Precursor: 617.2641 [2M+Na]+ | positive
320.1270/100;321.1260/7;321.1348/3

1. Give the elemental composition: C15H20FNO4
2. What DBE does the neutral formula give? 6
3. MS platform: Bruker timsTOF Pro 2
4. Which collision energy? 20 eV
5. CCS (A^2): 240.4
